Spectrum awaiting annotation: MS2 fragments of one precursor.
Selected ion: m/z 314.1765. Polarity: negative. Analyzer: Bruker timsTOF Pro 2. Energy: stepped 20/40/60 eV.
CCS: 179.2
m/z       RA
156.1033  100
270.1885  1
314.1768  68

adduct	[M-H]-
neutral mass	315.1834
precursor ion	C19H24NO3-
fragments	156.1033 C8H14NO2-
formula	C19H25NO3
rdbe	8
groups	carboxylic acid, amide, benzene ring, piperidine
smiles	O=C(O)CCC1CCCN(C(=O)C2CCCc3ccccc32)C1
